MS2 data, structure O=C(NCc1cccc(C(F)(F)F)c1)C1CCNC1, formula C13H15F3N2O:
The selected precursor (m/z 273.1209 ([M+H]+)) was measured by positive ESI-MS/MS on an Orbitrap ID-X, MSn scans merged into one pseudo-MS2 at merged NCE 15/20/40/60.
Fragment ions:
41.038	3	C3H5+
68.049	5	C4H6N+
69.033	13	C4H5O+
70.065	42	C4H8N+
97.008	2
98.060	21	C5H8NO+
109.045	8	C7H6F+
159.042	41	C8H6F3+
188.068	4	C9H9F3N+
244.095	14	C12H13F3NO+
255.111	4	C13H14F3N2+
273.121	100	C13H16F3N2O+
